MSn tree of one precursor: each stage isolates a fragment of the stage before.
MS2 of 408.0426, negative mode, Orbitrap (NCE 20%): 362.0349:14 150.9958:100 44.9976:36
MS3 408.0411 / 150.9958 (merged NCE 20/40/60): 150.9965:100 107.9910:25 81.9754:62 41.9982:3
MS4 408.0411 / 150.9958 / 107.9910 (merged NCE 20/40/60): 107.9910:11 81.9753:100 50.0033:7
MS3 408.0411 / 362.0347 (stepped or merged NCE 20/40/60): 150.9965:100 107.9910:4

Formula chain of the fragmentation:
C17H15ClN3O5S-, minus C9H11N3O4S gives C8H4ClO-
C17H15ClN3O5S-, minus CH2O2 gives C16H13ClN3O3S-
1. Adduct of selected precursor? [M+HCOO]-
2. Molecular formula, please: C16H14ClN3O3S
3. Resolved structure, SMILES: c1cc2ncn(CCNC(=O)c3ccc(Cl)cc3OC)c(=O)c2s1
